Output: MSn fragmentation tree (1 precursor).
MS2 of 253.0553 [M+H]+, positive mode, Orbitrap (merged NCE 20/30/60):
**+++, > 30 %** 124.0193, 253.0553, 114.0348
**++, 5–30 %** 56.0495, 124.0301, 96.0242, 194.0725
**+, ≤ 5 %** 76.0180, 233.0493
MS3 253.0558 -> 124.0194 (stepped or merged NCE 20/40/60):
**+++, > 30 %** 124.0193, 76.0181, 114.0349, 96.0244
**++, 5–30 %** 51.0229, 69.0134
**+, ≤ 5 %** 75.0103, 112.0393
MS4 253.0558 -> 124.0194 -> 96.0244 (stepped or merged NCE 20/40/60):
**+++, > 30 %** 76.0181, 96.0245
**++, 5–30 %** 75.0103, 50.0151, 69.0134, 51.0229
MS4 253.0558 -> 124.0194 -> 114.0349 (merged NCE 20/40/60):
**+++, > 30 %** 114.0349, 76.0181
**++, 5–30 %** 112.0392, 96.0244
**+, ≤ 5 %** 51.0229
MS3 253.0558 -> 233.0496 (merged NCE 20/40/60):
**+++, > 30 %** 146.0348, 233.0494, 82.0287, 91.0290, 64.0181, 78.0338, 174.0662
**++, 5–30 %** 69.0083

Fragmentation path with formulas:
C10H10FN4OS+ -(C4H7N3S)-> C6H3FNO+ -(CO)-> C5H3FN+
C10H10FN4OS+ -(FH)-> C10H9N4OS+
{"formula": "C10H9FN4OS", "smiles": "CCc1nnc(NC(=O)c2ccc(F)nc2)s1"}
